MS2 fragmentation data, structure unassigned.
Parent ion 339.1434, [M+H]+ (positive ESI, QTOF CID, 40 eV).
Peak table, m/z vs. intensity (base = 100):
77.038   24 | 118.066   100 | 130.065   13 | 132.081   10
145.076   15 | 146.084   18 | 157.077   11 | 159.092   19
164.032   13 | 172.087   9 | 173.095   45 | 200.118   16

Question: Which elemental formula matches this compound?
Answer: C16H17F3N4O
Question: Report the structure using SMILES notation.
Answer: Cc1c(NC2CCN(CC(F)(F)F)C2=O)cnn1-c1ccccc1
